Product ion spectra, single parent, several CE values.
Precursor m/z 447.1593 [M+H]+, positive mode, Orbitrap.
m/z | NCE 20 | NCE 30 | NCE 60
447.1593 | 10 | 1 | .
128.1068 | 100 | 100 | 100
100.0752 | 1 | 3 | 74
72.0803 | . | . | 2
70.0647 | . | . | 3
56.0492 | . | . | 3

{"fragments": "128.1068 C7H14NO+; 100.0752 C5H10NO+", "formula": "C22H24ClFN4O3", "class": "Diazanaphthalenes / Benzodiazines", "smiles": "COc1cc2ncnc(Nc3ccc(F)c(Cl)c3)c2cc1OCCCN1CCOCC1", "name": "Gefitinib"}
